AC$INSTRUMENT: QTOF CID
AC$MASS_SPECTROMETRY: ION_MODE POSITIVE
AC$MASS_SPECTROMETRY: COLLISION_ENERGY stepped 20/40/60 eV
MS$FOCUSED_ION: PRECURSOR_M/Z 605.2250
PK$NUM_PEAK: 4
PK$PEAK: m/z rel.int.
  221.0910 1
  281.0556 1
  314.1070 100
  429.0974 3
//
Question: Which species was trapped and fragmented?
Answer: [2M+Na]+
Question: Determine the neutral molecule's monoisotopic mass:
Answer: 291.1183
Question: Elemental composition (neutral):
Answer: C15H15F2N3O
